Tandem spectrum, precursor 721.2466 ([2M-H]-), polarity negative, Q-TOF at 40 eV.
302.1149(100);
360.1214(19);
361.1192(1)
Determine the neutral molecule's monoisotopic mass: 361.1274. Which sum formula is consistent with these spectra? C17H19N3O6. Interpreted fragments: 360.1214 C17H18N3O6-; 302.1149 C15H16N3O4-. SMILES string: CCN1C(=O)C2CN(C(=O)c3ccc(OCC(=O)O)cc3)CCN2C1=O.
